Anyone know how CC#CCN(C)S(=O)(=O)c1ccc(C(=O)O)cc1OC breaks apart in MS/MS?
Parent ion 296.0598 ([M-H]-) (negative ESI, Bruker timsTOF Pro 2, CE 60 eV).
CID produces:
strong (>30%): 93.034 108.022 92.027 64.971 63.963
medium (5-30%): 93.997 92.988 156.996 141.001 89.026 77.040 105.035 91.019 139.993
weak (<5%): 104.050 106.065
